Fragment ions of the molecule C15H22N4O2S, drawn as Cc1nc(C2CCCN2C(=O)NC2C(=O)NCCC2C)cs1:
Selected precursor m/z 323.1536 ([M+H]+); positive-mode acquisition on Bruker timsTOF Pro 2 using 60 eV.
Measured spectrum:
strong (>30%): 77.0393 [C6H5+] 84.0815 [C5H10N+] 94.0658 [C6H8N+] 111.0267 [C6H7S+] 118.0658 152.0532 [C8H10NS+]
medium (5-30%): 97.0114 [C5H5S+] 100.0222 [C4H6NS+] 112.0241 113.0296 [C5H7NS+] 137.0297 [C7H7NS+] 139.0453 [C7H9NS+]
